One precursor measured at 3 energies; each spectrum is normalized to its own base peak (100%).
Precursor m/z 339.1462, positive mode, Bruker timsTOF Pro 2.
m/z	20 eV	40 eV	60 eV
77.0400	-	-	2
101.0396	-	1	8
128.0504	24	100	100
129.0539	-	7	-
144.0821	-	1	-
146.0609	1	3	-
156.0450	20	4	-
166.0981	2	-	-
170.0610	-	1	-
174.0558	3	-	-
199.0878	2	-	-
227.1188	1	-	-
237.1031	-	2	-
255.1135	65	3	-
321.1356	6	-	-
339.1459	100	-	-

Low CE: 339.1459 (C18H19N4O3+) most intense. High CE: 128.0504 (C9H6N+) most intense.
Name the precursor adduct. [M+H]+. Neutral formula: C18H18N4O3. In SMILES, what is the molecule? Cc1noc(C2C(C)OCCN2C(=O)c2ccc3ccccc3n2)n1.
